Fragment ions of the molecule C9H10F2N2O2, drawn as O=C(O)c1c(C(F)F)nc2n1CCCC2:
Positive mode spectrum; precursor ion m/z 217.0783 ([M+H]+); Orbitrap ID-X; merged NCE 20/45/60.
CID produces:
53.039:2 55.054:19 67.054:3 80.049:4 82.065:4 94.065:5 149.071:8 177.066:6 197.072:2 217.078:100
